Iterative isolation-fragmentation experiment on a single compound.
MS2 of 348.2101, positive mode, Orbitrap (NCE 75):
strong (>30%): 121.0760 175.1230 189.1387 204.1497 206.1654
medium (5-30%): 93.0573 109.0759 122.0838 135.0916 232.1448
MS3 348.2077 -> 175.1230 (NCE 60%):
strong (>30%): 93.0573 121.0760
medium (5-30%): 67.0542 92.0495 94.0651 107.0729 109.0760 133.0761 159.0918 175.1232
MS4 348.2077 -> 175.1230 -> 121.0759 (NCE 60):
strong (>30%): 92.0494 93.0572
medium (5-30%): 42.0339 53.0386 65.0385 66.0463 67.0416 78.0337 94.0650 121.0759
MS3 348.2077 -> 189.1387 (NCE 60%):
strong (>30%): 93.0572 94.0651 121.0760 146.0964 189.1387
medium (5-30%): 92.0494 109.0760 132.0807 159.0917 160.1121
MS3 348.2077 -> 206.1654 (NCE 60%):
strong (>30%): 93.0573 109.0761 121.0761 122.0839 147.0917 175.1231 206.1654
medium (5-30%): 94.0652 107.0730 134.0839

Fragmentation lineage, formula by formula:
C19H30N3OS+ -(C8H15NOS)-> C11H15N2+ -(C4H6)-> C7H9N2+
C19H30N3OS+ -(C7H13NOS)-> C12H17N2+
C19H30N3OS+ -(C7H10OS)-> C12H20N3+
ADDUCT	[M+H]+
FORMULA	C19H29N3OS
SMILES	Cc1cc(N2CCC(CNC(=O)CSC3CCCC3)CC2)ccn1
